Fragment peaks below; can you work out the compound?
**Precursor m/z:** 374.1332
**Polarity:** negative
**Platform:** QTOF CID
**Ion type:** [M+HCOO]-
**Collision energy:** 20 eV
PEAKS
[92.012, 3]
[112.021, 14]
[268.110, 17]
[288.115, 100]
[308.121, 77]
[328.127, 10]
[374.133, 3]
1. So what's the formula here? C15H18F3N3O2
2. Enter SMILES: NC(=O)C1CN(Cc2ccc(C(=O)NC)cc2)CC1C(F)(F)F
3. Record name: (3S,4S)-1-{[4-(methylcarbamoyl)phenyl]methyl}-4-(trifluoromethyl)pyrrolidine-3-carboxamide
